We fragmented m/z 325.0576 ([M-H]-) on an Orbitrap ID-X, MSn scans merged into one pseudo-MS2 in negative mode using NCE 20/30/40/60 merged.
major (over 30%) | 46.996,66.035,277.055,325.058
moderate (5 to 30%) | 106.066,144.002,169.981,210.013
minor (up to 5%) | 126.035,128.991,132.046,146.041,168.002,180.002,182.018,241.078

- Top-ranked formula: C15H16ClFN2OS
- Assign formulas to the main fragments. 277.055 C14H11ClFN2O-, 210.013 C10H6ClFNO-, 180.002 C9H4ClFN-, 169.981 C7H2ClFNO-, 144.002 C6H4ClFN-, 106.066 C7H8N-, 66.035 C4H4N-, 46.996 CH3S-
- Output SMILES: CSCCC(C(=O)Nc1ccc(F)c(Cl)c1)n1cccc1
